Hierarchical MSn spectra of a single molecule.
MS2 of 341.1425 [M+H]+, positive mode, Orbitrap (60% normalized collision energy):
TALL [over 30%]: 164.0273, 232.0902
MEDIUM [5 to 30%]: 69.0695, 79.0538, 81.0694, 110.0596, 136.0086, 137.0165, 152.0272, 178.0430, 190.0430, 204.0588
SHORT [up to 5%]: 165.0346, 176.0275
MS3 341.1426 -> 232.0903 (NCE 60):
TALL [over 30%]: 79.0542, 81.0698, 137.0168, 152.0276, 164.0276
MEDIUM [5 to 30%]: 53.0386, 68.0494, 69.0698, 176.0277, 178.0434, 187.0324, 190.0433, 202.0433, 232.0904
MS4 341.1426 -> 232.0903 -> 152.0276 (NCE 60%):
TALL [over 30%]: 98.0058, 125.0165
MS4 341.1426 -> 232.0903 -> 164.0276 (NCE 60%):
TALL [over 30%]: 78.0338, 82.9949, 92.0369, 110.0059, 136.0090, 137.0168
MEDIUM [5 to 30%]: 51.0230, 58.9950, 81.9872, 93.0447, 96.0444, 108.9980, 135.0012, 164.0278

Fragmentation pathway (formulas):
C18H21N4OS+ -(C6H7NO)-> C12H14N3S+ -(C6H8)-> C6H6N3S+
C18H21N4OS+ -(C6H7NO)-> C12H14N3S+ -(C5H8)-> C7H6N3S+
Question: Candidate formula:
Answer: C18H20N4OS
Question: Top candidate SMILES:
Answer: Cc1cnccc1OCC1CCN(c2nc3cnccc3s2)CC1
Question: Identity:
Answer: 3-methyl-4-[(1-{[1,3]thiazolo[4,5-c]pyridin-2-yl}piperidin-4-yl)methoxy]pyridine
